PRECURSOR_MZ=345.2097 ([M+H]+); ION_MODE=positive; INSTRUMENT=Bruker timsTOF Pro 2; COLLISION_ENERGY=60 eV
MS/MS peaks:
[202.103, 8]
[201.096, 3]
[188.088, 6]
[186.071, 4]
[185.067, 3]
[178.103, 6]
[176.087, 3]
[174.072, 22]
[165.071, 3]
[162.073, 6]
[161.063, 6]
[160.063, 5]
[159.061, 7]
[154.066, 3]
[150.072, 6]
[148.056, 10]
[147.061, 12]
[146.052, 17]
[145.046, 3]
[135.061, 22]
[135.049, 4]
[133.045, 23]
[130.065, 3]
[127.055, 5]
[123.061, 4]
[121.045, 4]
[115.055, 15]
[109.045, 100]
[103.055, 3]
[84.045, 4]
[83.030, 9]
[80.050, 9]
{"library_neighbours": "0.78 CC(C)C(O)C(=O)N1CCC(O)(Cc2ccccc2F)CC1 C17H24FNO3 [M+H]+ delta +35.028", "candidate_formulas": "C16H26F2N4O2 (+0.1 ppm), C19H25FN4O (+3.4 ppm), C9H23F3N10O (+4.6 ppm), C12H22F2N10 (+7.9 ppm); 30 CHNOPSFCl formulas within 10 ppm", "formula": "C19H25FN4O", "fragments": "174.072 C11H9FN+; 146.052 C10H7F+; 135.061 C9H8F+; 133.045 C9H6F+; 109.045 C7H6F+", "diagnostic_ions": "109.045 = fluorobenzyl", "smiles": "CC(C)CCn1cc(C(=O)N2CCCC2Cc2ccc(F)cc2)nn1"}
